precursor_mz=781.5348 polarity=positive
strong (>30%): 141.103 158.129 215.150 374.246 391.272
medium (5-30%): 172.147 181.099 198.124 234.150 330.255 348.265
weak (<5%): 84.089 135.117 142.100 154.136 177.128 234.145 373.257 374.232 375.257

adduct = [2M+H]+
formula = C21H34N4O3
fragments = 391.272 C21H35N4O3+; 374.246 C21H32N3O3+; 348.265 C20H34N3O2+; 330.255 C20H32N3O+; 215.150 C9H19N4O2+; 198.124 C9H16N3O2+; 158.129 C7H16N3O+; 141.103 C7H13N2O+
smiles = NC(=O)N1CCCC(CNC(=O)CNC(=O)CC23CC4CC(CC(C4)C2)C3)C1
instrument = Bruker timsTOF Pro 2
collision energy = 60 eV
ccs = 282.5
